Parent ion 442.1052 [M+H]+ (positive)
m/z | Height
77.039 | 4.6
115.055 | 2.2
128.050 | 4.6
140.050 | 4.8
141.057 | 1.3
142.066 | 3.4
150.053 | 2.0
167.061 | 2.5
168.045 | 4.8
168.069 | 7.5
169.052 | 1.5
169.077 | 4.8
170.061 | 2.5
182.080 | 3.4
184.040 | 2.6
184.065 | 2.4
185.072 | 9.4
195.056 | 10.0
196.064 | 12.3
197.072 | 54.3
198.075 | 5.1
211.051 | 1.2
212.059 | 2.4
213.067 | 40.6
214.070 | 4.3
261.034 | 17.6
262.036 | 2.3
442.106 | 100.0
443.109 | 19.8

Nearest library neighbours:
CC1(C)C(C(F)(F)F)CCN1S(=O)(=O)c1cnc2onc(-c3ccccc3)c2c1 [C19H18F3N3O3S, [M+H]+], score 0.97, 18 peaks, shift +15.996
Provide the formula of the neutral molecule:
C19H18F3N3O4S
Deduce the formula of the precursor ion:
C19H19F3N3O4S+
What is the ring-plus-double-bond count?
11
Which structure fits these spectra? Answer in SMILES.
C1CCN(S(=O)(=O)c2cnc3onc(-c4ccccc4)c3c2)CC1(OC)C(F)(F)F
Which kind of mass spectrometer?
Bruker timsTOF Pro 2
Collision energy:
20/40/60 eV combined
Collision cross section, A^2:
191.6
